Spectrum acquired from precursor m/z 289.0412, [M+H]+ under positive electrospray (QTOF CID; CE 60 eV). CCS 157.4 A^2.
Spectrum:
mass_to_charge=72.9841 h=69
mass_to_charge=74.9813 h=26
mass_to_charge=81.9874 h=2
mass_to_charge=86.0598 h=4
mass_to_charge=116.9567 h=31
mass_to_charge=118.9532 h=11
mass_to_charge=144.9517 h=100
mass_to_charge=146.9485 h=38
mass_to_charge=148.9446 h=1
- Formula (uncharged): C11H13ClN2O3S
- Which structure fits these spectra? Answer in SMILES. N1(C(=O)c2ccc(Cl)s2)CCOC(C(=O)NC)C1
